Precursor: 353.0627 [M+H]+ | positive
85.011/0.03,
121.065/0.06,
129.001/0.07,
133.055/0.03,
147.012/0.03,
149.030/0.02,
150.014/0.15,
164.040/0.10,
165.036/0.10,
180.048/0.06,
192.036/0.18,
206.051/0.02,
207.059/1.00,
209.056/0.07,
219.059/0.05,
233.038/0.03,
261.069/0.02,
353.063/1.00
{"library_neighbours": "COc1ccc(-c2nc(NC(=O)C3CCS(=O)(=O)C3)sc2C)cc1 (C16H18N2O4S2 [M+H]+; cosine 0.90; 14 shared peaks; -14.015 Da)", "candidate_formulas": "C15H16N2O4S2 (+0.8 ppm), C7H13Cl2F3N8O (+3.6 ppm), C13H21O5PS2 (-3.9 ppm), C15H11ClF2N4O2 (+4.4 ppm), C11H14ClFN4O6 (-9.0 ppm); 138 CHNOPSFCl formulas within 10 ppm", "formula": "C15H16N2O4S2", "smiles": "COc1ccc(-c2csc(NC(=O)C3CCS(=O)(=O)C3)n2)cc1", "instrument": "Bruker timsTOF Pro 2", "collision_energy": "20/40/60 eV combined", "ccs": "182.0"}
